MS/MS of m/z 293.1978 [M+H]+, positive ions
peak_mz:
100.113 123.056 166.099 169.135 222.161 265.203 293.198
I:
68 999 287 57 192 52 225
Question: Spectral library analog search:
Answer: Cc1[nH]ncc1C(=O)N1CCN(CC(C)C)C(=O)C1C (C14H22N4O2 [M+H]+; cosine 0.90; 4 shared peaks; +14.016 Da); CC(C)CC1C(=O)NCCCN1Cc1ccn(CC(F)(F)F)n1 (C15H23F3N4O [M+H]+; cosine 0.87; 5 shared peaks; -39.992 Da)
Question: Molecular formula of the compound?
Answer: C15H24N4O2
Question: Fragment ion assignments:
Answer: 222.161 C12H20N3O+; 166.099 C8H12N3O+; 123.056 C6H7N2O+
Question: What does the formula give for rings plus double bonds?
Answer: 6
Question: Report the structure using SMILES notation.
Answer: Cc1nn(C)cc1C(=O)N1CCN(CC(C)C)C(=O)C1C
Question: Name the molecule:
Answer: 4-(1,3-dimethyl-1H-pyrazole-4-carbonyl)-3-methyl-1-(2-methylpropyl)piperazin-2-one
Question: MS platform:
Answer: Bruker timsTOF Pro 2
Question: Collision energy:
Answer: 20 eV
Question: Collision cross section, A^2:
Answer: 172.8
